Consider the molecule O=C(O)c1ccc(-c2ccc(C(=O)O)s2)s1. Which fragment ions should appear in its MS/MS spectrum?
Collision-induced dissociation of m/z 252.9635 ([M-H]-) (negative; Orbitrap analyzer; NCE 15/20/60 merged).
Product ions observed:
208.973:100 = C9H5O2S2-
56.980:65
106.996:8
150.985:4
164.983:4 = C8H5S2-
252.963:4 = C10H5O4S2-
